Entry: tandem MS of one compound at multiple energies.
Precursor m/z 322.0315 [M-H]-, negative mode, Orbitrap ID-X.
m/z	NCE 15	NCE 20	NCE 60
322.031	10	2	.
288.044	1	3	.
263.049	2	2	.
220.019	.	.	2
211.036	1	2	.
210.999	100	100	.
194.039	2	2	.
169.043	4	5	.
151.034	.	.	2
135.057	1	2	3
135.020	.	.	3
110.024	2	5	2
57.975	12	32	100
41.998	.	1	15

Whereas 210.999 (C8H7N2OS2-) is the most intense fragment under gentle conditions, 57.975 (CNS-) prevails under harsh ones.
Based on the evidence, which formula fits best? C13H13N3O3S2. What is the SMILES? Cc1sc(NC(=S)NC(=O)c2ccco2)c(C(N)=O)c1C.
